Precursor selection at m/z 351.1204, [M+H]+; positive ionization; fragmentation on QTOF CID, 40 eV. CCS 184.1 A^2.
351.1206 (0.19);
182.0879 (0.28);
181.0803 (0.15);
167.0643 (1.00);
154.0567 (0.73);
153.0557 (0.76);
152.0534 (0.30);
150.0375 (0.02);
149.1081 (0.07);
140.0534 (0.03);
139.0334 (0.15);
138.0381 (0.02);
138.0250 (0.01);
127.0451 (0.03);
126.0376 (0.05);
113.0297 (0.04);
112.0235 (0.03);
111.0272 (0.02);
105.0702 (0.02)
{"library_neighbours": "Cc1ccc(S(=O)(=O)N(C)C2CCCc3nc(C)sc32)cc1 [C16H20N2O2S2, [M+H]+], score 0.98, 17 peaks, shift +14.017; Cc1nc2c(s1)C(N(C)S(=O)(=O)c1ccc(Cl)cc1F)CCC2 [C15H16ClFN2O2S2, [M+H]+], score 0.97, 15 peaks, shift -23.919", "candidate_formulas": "C17H22N2O2S2 (+2.4 ppm), C17H19FN2O3S (+8.8 ppm), C14H24Cl2N4S (+9.3 ppm), C16H21ClF2O4 (+9.9 ppm); 101 CHNOPSFCl formulas within 10 ppm", "formula": "C17H22N2O2S2", "fragments": "167.0643 C8H11N2S+, 154.0567 C7H10N2S+, 152.0534 C8H10NS+", "groups": "sulfonamide; benzene ring; thiazole", "smiles": "CCc1cccc(S(=O)(=O)N(C)C2CCCc3nc(C)sc32)c1"}
